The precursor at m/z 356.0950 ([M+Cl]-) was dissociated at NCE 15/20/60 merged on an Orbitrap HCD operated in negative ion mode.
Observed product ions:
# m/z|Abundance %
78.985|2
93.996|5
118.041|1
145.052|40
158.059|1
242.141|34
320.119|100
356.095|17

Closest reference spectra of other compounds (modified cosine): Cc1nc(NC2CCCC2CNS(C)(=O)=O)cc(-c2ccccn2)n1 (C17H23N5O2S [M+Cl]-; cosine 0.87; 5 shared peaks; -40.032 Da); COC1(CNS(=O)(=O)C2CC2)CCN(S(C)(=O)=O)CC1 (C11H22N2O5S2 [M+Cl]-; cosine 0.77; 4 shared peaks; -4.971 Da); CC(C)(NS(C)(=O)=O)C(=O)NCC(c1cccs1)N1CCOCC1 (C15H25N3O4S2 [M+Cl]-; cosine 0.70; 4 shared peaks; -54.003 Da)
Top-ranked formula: C14H19N5O2S
Main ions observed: 320.119 C14H18N5O2S-; 242.141 C13H16N5-; 145.052 C7H5N4-; 93.996 CH4NO2S-
What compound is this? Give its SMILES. CS(=O)(=O)N1CCC(CNc2ncnc3cnccc23)CC1
